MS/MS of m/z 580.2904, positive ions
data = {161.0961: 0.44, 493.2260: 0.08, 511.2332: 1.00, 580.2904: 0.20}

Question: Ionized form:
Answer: [M+H]+
Question: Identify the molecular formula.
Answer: C34H37N5O4
Question: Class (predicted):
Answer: Benzenoids > Benzene and substituted derivatives > Anilides
Question: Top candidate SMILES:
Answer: Cc1c(NC(=O)c2ccc(C(C)(C)C)cc2)cccc1-c1cn(C)c(=O)c(Nc2ccc(C(=O)N3CCOCC3)cc2)n1
Question: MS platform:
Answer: Orbitrap ID-X
Question: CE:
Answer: NCE 20
